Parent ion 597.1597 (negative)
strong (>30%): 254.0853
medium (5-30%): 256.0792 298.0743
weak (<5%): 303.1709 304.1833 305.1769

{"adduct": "[2M-H]-", "formula": "C13H17NO5S", "fragments": "298.0743 C13H16NO5S-, 254.0853 C12H16NO3S-", "smiles": "COCC1CC(OC)CN1C(=O)c1ccc(C(=O)O)s1", "instrument": "Bruker timsTOF Pro 2", "collision_energy": "40 eV", "ccs": "233.3"}
